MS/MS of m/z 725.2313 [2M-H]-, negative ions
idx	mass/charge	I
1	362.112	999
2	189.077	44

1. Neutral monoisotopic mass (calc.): 363.1195
2. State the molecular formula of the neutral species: C18H16F3N3O2
3. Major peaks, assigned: 362.112 C18H15F3N3O2-
4. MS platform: Bruker timsTOF Pro 2
5. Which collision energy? 20 eV
6. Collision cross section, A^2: 261.2
